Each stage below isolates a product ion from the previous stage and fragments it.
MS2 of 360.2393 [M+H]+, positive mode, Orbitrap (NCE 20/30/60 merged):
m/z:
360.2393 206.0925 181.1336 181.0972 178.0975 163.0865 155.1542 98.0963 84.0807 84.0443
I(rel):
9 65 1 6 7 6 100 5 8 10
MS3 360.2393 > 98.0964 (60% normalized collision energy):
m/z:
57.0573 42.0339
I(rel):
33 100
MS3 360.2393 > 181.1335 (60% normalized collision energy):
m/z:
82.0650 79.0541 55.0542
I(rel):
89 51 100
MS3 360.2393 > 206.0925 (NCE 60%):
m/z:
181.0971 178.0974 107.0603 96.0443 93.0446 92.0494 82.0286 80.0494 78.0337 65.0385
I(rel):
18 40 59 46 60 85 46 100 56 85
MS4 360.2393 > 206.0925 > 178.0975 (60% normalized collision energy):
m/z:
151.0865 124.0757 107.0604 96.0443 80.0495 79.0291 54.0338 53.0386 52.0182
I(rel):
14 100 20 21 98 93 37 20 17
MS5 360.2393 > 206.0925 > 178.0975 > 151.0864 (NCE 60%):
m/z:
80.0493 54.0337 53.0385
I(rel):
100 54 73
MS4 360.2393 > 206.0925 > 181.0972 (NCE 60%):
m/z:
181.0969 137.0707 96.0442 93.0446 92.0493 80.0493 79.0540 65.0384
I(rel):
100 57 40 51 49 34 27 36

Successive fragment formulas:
C19H30N5O2+ -(C13H18N4O2)-> C6H12N+
C19H30N5O2+ -(C9H13N3O)-> C10H17N2O+
C19H30N5O2+ -(C9H18N2)-> C10H12N3O2+ -(CO)-> C9H12N3O+ -(CHN)-> C8H11N2O+
- Which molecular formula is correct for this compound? C19H29N5O2
- Report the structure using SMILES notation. CCN1CCC2CCC(C1)N2C(=O)Nc1ccc(N2CCOCC2)cn1
